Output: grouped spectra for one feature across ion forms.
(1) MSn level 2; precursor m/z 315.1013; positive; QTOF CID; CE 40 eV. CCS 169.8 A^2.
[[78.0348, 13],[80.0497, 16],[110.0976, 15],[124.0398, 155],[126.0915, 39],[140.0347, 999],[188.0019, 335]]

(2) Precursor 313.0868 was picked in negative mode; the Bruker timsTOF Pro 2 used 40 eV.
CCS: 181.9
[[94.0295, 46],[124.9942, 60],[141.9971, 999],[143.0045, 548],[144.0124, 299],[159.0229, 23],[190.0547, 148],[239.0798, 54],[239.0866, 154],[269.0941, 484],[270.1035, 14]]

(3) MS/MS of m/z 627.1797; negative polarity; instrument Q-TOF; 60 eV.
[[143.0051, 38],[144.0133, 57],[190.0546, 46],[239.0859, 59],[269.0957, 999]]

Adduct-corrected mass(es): 314.0940 from 315.1013 as [M+H]+; 314.0941 from 313.0868 as [M-H]-; 314.0935 from 627.1797 as [2M-H]-.
{"formula": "C13H18N2O5S", "fragments": "from the [M-H]- precursor, 269.0941 C12H17N2O3S-, 239.0866 C11H15N2O2S-, 144.0124 C5H6NO2S-, 143.0045 C5H5NO2S-, 141.9971 C5H4NO2S-", "smiles": "Cn1cc(S(=O)(=O)N2CCC3(CCOC3)C2)cc1C(=O)O"}
